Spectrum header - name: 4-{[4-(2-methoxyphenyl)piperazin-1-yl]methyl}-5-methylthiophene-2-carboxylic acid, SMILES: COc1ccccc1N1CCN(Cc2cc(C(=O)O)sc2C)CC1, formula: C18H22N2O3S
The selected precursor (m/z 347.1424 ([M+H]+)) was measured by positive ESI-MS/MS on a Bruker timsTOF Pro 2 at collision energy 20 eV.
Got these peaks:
[
(347.1431 1.000) C18H23N2O3S+
(155.0164 0.591) C7H7O2S+
(192.1258 0.387) C11H16N2O+
(191.1183 0.327) C11H15N2O+
(150.0917 0.136) C9H12NO+
]
Collision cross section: 188.3
